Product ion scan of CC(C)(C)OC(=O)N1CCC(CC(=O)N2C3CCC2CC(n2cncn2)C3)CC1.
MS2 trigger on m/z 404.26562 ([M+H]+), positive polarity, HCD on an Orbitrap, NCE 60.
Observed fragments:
strong (>30%): 82.06472 [C5H8N+] 110.09606 [C7H12N+] 126.09098 [C7H12NO+]
medium (5-30%): 83.04873 [C5H7O+] 179.12905 [C9H15N4+]
weak (<5%): 68.04912 [C4H6N+] 287.18710 [C16H23N4O+]
